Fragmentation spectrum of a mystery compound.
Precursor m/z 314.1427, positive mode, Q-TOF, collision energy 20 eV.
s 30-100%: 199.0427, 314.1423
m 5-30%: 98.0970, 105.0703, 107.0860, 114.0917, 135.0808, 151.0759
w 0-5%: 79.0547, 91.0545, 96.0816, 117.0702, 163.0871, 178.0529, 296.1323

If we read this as [M+H]+, the neutral should be 314.1427 - 1.0073 = 313.1354 Da.
32 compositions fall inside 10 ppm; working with C15H23NO4S (+2.1 ppm; RDBE 5).
Assigned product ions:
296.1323 C15H22NO3S+, loss of water (H2O)
199.0427 C9H11O3S+, loss of C6H13NO
135.0808 C9H11O+, loss of C6H13NO3S
114.0917 C6H12NO+, loss of C9H12O3S
107.0860 C8H11+, loss of C7H13NO4S
105.0703 C8H9+, loss of C7H15NO4S
98.0970 C6H12N+, loss of C9H12O4S
The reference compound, COc1ccc(S(=O)(=O)N2CC(C)C(CO)C2)c(C)c1C, has the formula C15H23NO4S.
Note: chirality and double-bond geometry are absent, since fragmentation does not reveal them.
